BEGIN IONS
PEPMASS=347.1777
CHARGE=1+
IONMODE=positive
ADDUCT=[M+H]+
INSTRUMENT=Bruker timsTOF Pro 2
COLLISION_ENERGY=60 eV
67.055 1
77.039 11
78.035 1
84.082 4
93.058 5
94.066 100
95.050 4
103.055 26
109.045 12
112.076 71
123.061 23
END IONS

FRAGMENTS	123.061 C8H8F+, 112.076 C6H10NO+, 109.045 C7H6F+
DIAGNOSTIC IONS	109.045 = fluorobenzyl
FORMULA	C19H23FN2O3
GROUPS	amide, benzene ring, pyrrolidine, aryl fluoride
SMILES	O=C(NC1CC1)C1CC2OCCC2N1C(=O)CCc1ccccc1F
